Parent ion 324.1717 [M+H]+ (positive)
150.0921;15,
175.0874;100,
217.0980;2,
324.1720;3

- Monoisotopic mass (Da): 323.1634
- Candidate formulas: C19H21N3O2 (+3.2 ppm), C11H26ClN7S (-4.5 ppm), C14H19F2N7 (-8.0 ppm); 27 CHNOPSFCl formulas within 10 ppm
- Write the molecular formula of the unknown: C19H21N3O2
- Note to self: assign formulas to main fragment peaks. 175.0874 C10H11N2O+, 150.0921 C9H12NO+
- Deduced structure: Cc1ccccc1NC(=O)CC(C)Nc1ccc2c(c1)C(=O)NC2
- MS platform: Bruker timsTOF Pro 2
- CE: 20 eV
- CCS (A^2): 185.0
